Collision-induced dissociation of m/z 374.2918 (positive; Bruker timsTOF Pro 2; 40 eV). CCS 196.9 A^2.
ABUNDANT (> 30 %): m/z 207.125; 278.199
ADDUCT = [M+H]+
CANDIDATE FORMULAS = C21H35N5O (+1.0 ppm), C18H36FN5O2 (-2.1 ppm), C16H35F4N5 (+4.5 ppm); 9 CHNOPSFCl formulas within 10 ppm
FORMULA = C21H35N5O
GROUPS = amide; pyrrolidine
SMILES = CCC1(C)CCN(c2nnc(C(=O)N3CCCC3)n2CC2CCC(C)C2)C1
